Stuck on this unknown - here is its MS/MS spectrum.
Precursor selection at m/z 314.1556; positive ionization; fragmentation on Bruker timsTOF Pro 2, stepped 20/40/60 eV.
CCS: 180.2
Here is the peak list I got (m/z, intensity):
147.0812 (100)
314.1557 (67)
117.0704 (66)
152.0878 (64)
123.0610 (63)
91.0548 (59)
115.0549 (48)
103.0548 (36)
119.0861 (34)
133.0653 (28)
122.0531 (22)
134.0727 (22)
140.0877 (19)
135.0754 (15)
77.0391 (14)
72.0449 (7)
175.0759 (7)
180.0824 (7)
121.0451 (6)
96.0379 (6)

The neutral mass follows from [M+H]+ as 314.1556 - 1.0073 = 313.1483 Da.
Formula: C19H20FNO2, +1.6 ppm, RDBE 10 (one of 29 candidates at 10 ppm).
Assign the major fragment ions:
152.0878 C9H11FN+, loss of C10H10O2
133.0653 C9H9O+, loss of C10H12FNO
123.0610 C8H8F+, loss of C11H13NO2
117.0704 C9H9+, loss of C10H12FNO2
91.0548 C7H7+, loss of C12H14FNO2; benzyl/tropylium
Fragment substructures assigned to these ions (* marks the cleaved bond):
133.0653 *Oc1ccc2c(c1)CCC2
123.0610 *CCc1cccc(F)c1
117.0704 *c1ccc2c(c1)CCC2
91.0548 *Cc1cccc(*)c1
Correct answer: O=C(COc1ccc2c(c1)CCC2)NCCc1cccc(F)c1 with formula C19H20FNO2
